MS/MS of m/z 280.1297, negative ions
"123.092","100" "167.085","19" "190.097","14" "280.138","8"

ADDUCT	[M-H]-
FORMULA	C13H19N3O4
FRAGMENTS	190.097 C10H12N3O-, 123.092 C7H11N2-
SMILES	CC(C)c1cc(C(=O)N2CCOC(C(=O)O)C2)n(C)n1
INSTRUMENT	Bruker timsTOF Pro 2
COLLISION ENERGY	40 eV
CCS	169.6
